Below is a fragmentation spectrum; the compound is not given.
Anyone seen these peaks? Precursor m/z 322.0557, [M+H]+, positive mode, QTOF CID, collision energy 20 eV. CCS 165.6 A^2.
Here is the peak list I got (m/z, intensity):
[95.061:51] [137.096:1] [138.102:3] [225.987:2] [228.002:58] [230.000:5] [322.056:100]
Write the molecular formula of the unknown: C14H16BrN3O. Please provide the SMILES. Cc1c[nH]nc1CN1CCOc2ccc(Br)cc2C1.
